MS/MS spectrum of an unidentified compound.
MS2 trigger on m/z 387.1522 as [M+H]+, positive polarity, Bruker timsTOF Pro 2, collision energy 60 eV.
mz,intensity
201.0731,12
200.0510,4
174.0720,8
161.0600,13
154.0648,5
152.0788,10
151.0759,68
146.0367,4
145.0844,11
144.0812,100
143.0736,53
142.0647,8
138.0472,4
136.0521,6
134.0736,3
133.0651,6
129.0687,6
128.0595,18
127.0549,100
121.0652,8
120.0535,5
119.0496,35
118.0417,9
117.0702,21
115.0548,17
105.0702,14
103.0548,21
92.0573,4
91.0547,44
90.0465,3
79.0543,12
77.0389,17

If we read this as [M+H]+, the neutral should be 387.1522 - 1.0073 = 386.1449 Da.
Formula: C21H20F2N2O3, +1.9 ppm, RDBE 12 (one of 120 candidates at 10 ppm).
Diagnostic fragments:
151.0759 C9H11O2+, loss of C12H10F2N2O
144.0812 C10H10N+, loss of C11H11F2NO3
127.0549 C7H8FO+, loss of C14H13FN2O2
119.0496 C8H7O+, loss of C13H14F2N2O2
117.0702 C9H9+, loss of C12H12F2N2O3
103.0548 C8H7+, loss of C13H14F2N2O3
91.0547 C7H7+, loss of C14H14F2N2O3; benzyl/tropylium
Candidate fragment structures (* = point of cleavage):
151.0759 *CCc1ccc(O*)c(OC)c1
144.0812 *Nc1cccc2ccccc12
119.0496 *Cc1ccc(*)c(OC)c1
Assigned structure COc1cc(CCNC(=O)Nc2cccc3ccccc23)ccc1OC(F)F; molecular formula C21H20F2N2O3.
